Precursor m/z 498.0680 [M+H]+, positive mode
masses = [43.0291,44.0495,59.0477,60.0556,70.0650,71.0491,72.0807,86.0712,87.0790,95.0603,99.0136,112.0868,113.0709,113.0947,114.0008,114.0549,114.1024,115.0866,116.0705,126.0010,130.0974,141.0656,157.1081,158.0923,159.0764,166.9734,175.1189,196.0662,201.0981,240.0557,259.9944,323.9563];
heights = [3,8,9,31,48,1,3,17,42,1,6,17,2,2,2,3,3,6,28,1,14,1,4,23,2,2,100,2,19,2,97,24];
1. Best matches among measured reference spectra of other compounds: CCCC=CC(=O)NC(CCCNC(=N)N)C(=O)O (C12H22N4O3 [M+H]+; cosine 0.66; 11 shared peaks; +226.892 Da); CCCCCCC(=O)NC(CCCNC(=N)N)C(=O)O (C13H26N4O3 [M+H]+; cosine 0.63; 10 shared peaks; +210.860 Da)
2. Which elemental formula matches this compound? C17H19N7O5S3
3. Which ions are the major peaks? 175.1189 C6H15N4O2+; 87.0790 C3H9N3+; 70.0650 C4H8N+
4. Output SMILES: NC(N)=NCCCC(NC(=O)c1sccc1NS(=O)(=O)c1cccc2nsnc12)C(=O)O
5. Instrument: Orbitrap ID-X
6. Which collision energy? NCE 45%
